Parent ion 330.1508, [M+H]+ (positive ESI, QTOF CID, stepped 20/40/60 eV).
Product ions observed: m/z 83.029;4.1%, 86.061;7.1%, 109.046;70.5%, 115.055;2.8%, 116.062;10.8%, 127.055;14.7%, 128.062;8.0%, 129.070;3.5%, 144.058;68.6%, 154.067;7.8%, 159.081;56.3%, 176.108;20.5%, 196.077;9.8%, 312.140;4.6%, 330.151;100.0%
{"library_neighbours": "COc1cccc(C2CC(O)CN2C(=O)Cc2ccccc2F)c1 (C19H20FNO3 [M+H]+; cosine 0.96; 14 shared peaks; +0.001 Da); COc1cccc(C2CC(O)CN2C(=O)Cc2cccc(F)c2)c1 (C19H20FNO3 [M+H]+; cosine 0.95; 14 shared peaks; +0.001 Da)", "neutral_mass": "329.1427", "formula": "C19H20FNO3", "fragments": "159.081 C11H11O+, 127.055 C10H7+, 109.046 C7H6F+", "smiles": "COc1cccc(C2CC(O)CN2C(=O)Cc2ccc(F)cc2)c1"}
